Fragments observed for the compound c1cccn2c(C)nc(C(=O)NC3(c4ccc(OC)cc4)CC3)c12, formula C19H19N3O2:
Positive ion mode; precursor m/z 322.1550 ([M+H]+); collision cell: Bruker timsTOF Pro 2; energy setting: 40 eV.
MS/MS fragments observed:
Intense: 159.056 | Moderate: 91.055 / 107.050 / 115.055 / 117.070 / 131.061 / 132.059 / 147.081 | Faint: 104.056 / 105.046 / 119.037 / 119.086
